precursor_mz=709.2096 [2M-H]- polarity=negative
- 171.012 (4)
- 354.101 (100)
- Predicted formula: C16H21NO6S
- Which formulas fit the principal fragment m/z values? 354.101 C16H20NO6S-, 171.012 C7H7O3S-
- What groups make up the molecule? carboxylic acid; amide; sulfone; methoxy; benzene ring; pyrrolidine
- In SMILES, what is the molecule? c1cc(S(=O)(=O)CC(C)C(=O)N2CCCC2C(=O)O)ccc1OC
- Instrument: Bruker timsTOF Pro 2
- Collision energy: 20 eV
- CCS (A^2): 245.2
